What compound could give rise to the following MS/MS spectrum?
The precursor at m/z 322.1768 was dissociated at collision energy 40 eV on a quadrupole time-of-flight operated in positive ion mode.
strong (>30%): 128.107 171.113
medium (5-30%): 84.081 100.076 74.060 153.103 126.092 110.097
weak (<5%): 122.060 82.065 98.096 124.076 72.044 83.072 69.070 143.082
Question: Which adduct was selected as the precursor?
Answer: [M+H]+
Question: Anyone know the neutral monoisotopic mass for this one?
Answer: 321.1689
Question: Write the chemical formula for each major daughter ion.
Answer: 171.113 C8H15N2O2+, 128.107 C7H14NO+, 100.076 C5H10NO+, 84.081 C5H10N+, 74.060 C3H8NO+
Question: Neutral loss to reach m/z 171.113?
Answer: C8H9NO2
Question: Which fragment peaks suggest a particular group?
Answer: 84.081 = tetrahydropyridinium (piperidine type)
Question: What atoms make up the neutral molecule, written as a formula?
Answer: C16H23N3O4
Question: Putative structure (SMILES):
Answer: C1(NC(=O)C(=O)Nc2ccc(OC)cc2)CCN(CCO)CC1
